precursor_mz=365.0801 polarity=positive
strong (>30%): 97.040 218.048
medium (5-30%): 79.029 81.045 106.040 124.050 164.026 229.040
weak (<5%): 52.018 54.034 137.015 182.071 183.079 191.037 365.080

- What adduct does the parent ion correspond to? [M+H]+
- Which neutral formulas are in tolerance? C19H13ClN4O2 (+0.3 ppm), C17H14F6S (+2.2 ppm), C15H14FN4O4P (-2.3 ppm); 75 CHNOPSFCl formulas within 5 ppm
- Give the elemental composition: C19H13ClN4O2
- Which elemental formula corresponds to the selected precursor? C19H14ClN4O2+
- SMILES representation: O=C(O)c1cccc(Nc2c(-c3cccc(Cl)c3)nc3cnccn23)c1
- Instrument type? Orbitrap ID-X
- CE: 60% (normalized)
